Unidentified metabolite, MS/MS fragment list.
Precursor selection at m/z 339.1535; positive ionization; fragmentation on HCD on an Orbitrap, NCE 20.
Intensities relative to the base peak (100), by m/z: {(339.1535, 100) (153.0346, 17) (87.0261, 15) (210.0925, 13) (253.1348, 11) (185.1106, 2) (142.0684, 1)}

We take [M+H]+, so the intact neutral weighs 339.1535 - 1.0073 = 338.1462 Da.
Of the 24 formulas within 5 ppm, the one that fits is C17H23FN2O2S (-0.6 ppm, RDBE 7).
Explaining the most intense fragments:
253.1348 C13H18FN2O2+, loss of C4H6S
210.0925 C11H13FNO2+, loss of C6H11NS
153.0346 C8H6FO2+, loss of C9H18N2S
87.0261 C4H7S+, loss of C13H17FN2O2
Substructures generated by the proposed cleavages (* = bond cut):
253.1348 *N1CCCN(C(=O)c2ccc(OC)c(F)c2)CC1
153.0346 *C(=O)c1ccc(OC)c(F)c1
87.0261 *C1CCSC1
The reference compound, C(=O)(c1ccc(OC)c(F)c1)N1CCCN(C2CCSC2)CC1, has the formula C17H23FN2O2S.
